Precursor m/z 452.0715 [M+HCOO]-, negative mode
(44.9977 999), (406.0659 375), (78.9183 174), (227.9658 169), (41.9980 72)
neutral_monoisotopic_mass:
407.0732
What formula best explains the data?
C19H22BrNO4
So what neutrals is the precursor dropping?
CH2O2 (formic acid from the adduct) to 406.0659
Annotated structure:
COc1ccc(Br)c(C(=O)NCC(OCCO)c2ccc(C)cc2)c1
Which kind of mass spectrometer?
Orbitrap ID-X
Energy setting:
merged NCE 15/20/60
